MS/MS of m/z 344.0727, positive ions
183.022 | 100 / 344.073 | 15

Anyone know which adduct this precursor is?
[M+H]+
Anyone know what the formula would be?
C15H18ClNO4S
Precursor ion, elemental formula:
C15H19ClNO4S+
Output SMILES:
O=S1(=O)CC2CN(Cc3cc4c(cc3Cl)OCCO4)CC2C1
Instrument:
Bruker timsTOF Pro 2
CE:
20 eV
Collision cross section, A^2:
178.2
